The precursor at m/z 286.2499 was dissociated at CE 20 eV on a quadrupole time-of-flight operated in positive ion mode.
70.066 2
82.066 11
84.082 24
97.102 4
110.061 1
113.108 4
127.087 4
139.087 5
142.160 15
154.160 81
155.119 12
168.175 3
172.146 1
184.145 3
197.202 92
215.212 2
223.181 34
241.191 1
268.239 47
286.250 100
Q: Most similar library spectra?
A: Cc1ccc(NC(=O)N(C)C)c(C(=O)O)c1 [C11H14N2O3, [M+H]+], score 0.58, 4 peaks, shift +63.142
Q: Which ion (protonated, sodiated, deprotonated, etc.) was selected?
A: [M+H]+
Q: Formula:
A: C15H31N3O2
Q: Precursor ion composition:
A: C15H32N3O2+
Q: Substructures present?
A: alcohol; secondary amine; urea; piperidine
Q: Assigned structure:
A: CCNC(=O)N1CCC(NCC(C)(O)C(C)CC)CC1
